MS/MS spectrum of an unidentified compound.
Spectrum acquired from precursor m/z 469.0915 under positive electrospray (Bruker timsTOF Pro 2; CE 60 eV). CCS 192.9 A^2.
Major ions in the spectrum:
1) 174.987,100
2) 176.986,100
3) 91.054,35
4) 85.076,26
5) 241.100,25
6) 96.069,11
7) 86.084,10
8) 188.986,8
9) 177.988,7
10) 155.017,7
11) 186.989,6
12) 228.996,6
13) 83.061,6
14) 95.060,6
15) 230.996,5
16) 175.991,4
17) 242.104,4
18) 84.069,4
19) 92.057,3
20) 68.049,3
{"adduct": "[M+H]+", "neutral_mass": "468.0831", "fragments": "174.987 C5H8BrN2+, 91.054 C7H7+, 85.076 C4H9N2+", "formula": "C19H25BrN4O3S", "groups": "amide, sulfonamide, benzene ring, piperazine, pyrazole, aryl bromide", "smiles": "Cc1ccc(S(=O)(=O)N2CCN(C(=O)CCn3nc(C)c(Br)c3C)CC2)cc1"}
